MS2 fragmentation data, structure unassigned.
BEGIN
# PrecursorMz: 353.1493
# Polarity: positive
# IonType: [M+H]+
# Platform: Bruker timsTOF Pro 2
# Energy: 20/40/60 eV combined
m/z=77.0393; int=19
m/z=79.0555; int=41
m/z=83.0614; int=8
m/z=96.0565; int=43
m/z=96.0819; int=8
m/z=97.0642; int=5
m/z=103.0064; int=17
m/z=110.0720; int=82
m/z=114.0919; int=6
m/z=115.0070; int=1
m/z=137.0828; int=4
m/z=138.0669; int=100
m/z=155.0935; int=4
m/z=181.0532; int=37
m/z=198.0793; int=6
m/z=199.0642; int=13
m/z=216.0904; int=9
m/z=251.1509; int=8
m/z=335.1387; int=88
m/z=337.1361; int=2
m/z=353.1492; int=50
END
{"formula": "C15H21ClN6O2", "smiles": "Cn1ncc(CCC(=O)NC2CC(Cn3cc(Cl)cn3)CC2O)n1"}
